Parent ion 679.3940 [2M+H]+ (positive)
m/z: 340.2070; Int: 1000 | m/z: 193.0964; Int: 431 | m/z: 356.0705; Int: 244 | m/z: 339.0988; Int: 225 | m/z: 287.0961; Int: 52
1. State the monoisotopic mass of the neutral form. 339.1947
2. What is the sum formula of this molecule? C20H25N3O2
3. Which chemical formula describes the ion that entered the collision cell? C40H51N6O4+
4. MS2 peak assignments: 193.0964 C10H13N2O2+
5. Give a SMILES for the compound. CC1(C)CN(C(=O)CCc2nnc(C3CCCC3)o2)c2ccccc21
6. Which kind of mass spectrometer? Bruker timsTOF Pro 2
7. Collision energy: stepped 20/40/60 eV
8. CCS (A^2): 251.2
